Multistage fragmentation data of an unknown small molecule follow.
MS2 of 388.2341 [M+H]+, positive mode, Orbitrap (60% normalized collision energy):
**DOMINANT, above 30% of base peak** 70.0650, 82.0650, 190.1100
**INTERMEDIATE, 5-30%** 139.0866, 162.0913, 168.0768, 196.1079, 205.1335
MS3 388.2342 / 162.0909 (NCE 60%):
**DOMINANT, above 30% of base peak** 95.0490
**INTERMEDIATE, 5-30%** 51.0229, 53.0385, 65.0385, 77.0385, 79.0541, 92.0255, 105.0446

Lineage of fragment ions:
C20H30N5O3+, minus C10H18N4O2 gives C10H12NO+
Q: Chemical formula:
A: C20H29N5O3
Q: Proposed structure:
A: COc1ccccc1N1CCN(CCCNc2cc(=O)n(C)c(=O)n2C)CC1
Q: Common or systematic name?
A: urapidil
